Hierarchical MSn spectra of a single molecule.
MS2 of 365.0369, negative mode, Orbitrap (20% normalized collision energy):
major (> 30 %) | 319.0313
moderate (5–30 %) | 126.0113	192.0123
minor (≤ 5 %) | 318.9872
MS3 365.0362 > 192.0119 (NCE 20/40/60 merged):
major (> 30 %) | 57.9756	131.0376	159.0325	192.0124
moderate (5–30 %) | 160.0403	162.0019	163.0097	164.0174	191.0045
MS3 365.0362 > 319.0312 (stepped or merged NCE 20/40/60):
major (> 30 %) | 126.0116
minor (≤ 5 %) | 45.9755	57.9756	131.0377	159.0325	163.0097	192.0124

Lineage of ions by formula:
C16H14ClN2O4S- -(C7H8ClNO2)-> C9H6NO2S-
C16H14ClN2O4S- -(CH2O2)-> C15H12ClN2O2S-
1. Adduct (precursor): [M+HCOO]-
2. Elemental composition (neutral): C15H13ClN2O2S
3. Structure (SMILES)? S=C(NCc1ccc2c(c1)OCO2)Nc1ccc(Cl)cc1
